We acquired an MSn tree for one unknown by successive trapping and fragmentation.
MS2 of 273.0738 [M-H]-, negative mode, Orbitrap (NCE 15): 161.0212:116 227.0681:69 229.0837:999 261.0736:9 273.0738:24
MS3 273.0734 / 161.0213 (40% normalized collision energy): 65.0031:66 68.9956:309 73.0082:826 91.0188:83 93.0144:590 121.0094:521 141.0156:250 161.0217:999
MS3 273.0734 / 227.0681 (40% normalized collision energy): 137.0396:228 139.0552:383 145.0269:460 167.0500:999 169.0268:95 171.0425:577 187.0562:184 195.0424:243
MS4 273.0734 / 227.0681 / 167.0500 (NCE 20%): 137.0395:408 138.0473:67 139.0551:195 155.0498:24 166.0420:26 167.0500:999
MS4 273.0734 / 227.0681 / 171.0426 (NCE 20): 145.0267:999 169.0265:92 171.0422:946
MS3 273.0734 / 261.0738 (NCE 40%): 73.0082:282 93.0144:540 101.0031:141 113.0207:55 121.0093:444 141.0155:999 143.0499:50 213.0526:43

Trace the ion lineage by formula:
C13H12F3O3-, minus C3H9FO3 gives C10H3F2-
C13H12F3O3-, minus CH2O2 gives C12H10F3O-, minus F3H3 gives C12H7O-
C13H12F3O3-, minus CH2O2 gives C12H10F3O-, minus C3H4O gives C9H6F3-
C13H12F3O3-, minus C gives C12H12F3O3-
Which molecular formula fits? C13H13F3O3
Write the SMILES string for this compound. FC(F)(F)c1cccc(C2(C(=O)O)CCOCC2)c1
